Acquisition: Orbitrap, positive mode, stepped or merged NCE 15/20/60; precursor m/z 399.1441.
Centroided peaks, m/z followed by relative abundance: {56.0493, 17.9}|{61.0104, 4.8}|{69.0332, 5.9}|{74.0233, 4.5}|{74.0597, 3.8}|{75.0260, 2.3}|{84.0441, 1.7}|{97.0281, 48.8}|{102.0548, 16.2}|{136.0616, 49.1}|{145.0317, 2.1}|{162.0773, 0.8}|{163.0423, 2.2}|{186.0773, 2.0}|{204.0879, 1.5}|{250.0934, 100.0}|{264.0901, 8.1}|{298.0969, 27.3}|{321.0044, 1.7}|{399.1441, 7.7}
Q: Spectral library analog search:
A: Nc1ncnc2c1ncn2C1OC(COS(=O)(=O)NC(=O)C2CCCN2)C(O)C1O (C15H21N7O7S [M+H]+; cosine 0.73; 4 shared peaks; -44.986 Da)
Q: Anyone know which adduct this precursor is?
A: [M]+
Q: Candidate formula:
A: C15H23N6O5S+
Q: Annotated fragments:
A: 250.0934 C10H12N5O3+, 136.0616 C5H6N5+, 97.0281 C5H5O2+
Q: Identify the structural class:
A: 5-deoxyribonucleosides / 5-deoxy-5-thionucleosides
Q: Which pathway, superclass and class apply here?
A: Carbohydrates / Nucleosides / Purine nucleos(t)ides
Q: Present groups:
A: carboxylic acid, alcohol, primary amine, imidazole, pyrimidine
Q: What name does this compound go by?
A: S-adenosyl-L-methionine
Q: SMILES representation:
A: C[S+](CCC(N)C(=O)O)CC1OC(n2cnc3c(N)ncnc32)C(O)C1O
